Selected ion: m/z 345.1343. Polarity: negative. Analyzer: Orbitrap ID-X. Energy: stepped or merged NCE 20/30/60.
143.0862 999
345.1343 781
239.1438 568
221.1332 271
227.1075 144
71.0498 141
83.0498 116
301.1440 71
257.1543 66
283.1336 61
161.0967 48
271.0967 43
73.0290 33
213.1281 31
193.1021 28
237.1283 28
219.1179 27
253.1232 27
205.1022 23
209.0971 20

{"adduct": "[M-H]-", "neutral_mass": "346.1416", "formula": "C19H22O6", "fragments": "239.1438 C17H19O-; 221.1332 C17H17-; 143.0862 C11H11-", "class": "Prenol lipids / Diterpenoids", "np_class": "Terpenoids / Diterpenoids", "smiles": "C=C1CC23CC1(O)CCC2C12C=CC(O)C(C)(C(=O)O1)C2C3C(=O)O", "name": "Gibberellins", "reported_from": "Prunus persica, Prunus davidiana, Prunus cerasus, Prunus avium, among others"}
